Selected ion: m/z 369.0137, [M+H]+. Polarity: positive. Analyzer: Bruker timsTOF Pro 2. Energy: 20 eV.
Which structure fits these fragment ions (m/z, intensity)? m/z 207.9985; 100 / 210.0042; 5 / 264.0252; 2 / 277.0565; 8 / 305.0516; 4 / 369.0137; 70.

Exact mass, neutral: 368.0056. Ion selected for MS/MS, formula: C15H14ClN2O3S2+. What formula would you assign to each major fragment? 210.0042 C9H8NOS2+, 207.9985 C10H7ClNS+. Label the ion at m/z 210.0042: C9H8NOS2+. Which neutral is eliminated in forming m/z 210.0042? C6H6ClNO2. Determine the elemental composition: C15H13ClN2O3S2. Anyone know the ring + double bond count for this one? 10. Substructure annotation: sulfone, benzene ring, thiazole, aryl chloride. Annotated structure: Cc1cc(CS(=O)(=O)Cc2csc(-c3ccccc3Cl)n2)on1.
